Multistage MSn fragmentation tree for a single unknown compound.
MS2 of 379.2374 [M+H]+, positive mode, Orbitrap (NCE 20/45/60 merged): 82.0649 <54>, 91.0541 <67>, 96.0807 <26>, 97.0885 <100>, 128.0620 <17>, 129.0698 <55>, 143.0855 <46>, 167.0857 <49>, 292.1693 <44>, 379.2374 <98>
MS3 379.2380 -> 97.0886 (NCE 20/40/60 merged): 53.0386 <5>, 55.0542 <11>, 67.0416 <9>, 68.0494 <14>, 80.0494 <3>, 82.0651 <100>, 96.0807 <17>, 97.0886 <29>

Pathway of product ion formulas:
C24H31N2O2+ -(C18H20NO2)-> C6H11N+
Formula	C24H30N2O2
Class	Benzenoids > Benzene and substituted derivatives > Diphenylmethanes
Smiles	CCN1CC(CCN2CCOCC2)C(c2ccccc2)(c2ccccc2)C1=O
Name	doxapram
